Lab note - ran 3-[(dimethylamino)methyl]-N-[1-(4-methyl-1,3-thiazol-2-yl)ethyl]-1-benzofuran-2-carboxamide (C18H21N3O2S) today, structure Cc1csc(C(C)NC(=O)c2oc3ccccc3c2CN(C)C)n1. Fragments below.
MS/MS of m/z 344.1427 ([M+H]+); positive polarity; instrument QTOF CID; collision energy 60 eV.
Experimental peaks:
strong (>30%): 126.038
medium (5-30%): 174.056 159.045 146.061 131.050 119.050 103.055 91.055 73.011
weak (<5%): 156.045 132.048 77.039
CCS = 186.7
